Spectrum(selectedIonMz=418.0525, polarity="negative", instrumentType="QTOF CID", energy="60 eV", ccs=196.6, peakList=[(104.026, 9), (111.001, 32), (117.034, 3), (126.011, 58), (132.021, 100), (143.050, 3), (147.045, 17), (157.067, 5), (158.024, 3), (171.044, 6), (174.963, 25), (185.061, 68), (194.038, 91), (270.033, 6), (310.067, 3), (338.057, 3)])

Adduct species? [M-H]-. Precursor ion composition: C20H17ClNO5S-. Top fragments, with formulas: 174.963 C6H4ClO2S-; 147.045 C9H7O2-; 111.001 C6H4Cl-. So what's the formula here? C20H18ClNO5S. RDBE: 12. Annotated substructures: amide; methoxy; benzene ring; furan; aryl chloride. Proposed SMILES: COc1cccc2cc(CNC(=O)C3(S(=O)(=O)c4ccc(Cl)cc4)CC3)oc12.
